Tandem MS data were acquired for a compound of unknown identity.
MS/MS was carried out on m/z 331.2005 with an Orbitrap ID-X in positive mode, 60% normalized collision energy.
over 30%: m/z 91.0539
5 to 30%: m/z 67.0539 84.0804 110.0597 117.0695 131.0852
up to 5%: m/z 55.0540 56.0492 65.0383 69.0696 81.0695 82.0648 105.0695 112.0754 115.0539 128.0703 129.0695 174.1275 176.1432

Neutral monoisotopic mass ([M+H]+): 331.2005 - 1.0073 = 330.1932 Da
14 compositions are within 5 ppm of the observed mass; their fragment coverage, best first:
C19H26N2O3 -3.4 ppm, 100%
C15H22N8O +4.7 ppm, 99%
C13H27N6O2P -0.3 ppm, 97%
Both C19H26N2O3 and C15H22N8O account for the product ions equally. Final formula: C19H26N2O3 (-3.4 ppm, RDBE 8).
Fragment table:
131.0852 C10H11+, loss of C9H16N2O3
129.0695 C10H9+, loss of C9H18N2O3
117.0695 C9H9+, loss of C10H18N2O3
110.0597 C6H8NO+, loss of C13H19NO2
91.0539 C7H7+, loss of C12H20N2O3; benzyl/tropylium
84.0804 C5H10N+, loss of C14H17NO3; tetrahydropyridinium (piperidine type)
67.0539 C5H7+, loss of C14H20N2O3
Fragment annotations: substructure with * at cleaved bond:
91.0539 *Cc1ccccc1
Structure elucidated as O=C(O)C1CCN(C(=O)N2CCC(Cc3ccccc3)CC2)CC1; its formula is C19H26N2O3.
